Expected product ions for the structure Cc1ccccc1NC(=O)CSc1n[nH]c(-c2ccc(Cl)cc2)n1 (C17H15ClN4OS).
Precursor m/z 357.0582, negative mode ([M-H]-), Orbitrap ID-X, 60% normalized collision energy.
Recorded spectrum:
209.989 | 100 / 57.975 | 73 / 208.981 | 43 /
221.989 | 33 / 283.075 | 26 / 56.980 | 22 /
180.975 | 20 / 178.017 | 19 / 84.986 | 10 /
249.984 | 7 / 193.983 | 5 / 131.061 | 5 /
224.005 | 4 / 135.995 | 3 / 41.014 | 3 /
112.981 | 3 / 116.050 | 2 / 41.998 | 2
